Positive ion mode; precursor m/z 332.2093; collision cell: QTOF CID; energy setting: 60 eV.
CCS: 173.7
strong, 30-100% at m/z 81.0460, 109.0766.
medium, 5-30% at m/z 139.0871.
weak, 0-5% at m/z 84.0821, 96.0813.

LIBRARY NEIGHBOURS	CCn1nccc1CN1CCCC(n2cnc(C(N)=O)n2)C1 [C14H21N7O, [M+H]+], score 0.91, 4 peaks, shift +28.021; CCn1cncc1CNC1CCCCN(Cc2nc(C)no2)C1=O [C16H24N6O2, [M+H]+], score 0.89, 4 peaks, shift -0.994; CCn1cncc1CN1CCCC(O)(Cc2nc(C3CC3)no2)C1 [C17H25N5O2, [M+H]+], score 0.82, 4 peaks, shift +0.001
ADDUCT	[M+H]+
NEUTRAL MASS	331.2008
CANDIDATE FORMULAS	C9H27ClFN9O (+2.8 ppm), C17H25N5O2 (+3.6 ppm), C12H23F2N9 (-7.3 ppm); 16 CHNOPSFCl formulas within 10 ppm
FORMULA	C17H25N5O2
DIAGNOSTIC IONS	84.0821 = tetrahydropyridinium (piperidine type)
NAME	1-[(1-ethyl-1H-pyrazol-5-yl)methyl]-2-{5-[(2R)-oxolan-2-yl]-1,3,4-oxadiazol-2-yl}piperidine
SMILES	CCn1nccc1CN1CCCCC1c1nnc(C2CCCO2)o1
